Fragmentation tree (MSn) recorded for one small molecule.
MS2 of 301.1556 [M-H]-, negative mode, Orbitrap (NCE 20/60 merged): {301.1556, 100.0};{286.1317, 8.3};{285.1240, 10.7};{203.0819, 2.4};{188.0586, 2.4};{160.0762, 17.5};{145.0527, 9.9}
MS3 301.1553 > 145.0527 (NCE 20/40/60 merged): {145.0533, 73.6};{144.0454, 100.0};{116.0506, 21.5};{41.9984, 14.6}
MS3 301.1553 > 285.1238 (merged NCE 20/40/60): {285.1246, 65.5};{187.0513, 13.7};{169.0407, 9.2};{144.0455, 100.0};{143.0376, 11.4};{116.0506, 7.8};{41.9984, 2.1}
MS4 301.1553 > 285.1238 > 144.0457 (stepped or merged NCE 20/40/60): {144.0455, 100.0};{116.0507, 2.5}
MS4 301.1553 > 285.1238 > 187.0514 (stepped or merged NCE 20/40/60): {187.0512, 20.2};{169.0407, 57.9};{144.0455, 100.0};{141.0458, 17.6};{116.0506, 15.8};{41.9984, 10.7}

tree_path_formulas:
C17H21N2O3- -(C8H14NO2)-> C9H7NO-
C17H21N2O3- -(CH4)-> C16H17N2O3- -(C7H11NO2)-> C9H6NO-
C17H21N2O3- -(CH4)-> C16H17N2O3- -(C6H10O)-> C10H7N2O2-
{"formula": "C17H22N2O3", "smiles": "CC1(C)C(=O)Nc2ccc(C(=O)NC3CCC(O)CC3)cc21"}
